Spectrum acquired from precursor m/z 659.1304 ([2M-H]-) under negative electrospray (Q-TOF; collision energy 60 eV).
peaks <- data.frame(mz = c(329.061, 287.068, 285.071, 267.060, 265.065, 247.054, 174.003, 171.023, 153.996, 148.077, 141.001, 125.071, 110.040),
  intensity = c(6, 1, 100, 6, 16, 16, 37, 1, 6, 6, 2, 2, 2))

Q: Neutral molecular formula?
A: C13H15FN2O5S
Q: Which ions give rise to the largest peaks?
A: 285.071 C12H14FN2O3S-, 247.054 C12H11N2O2S-, 174.003 C6H5FNO2S-, 153.996 C6H4NO2S-
Q: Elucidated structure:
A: O=S(=O)(NC1CCC(C(N)=O)C1)c1ccc(C(=O)O)cc1F
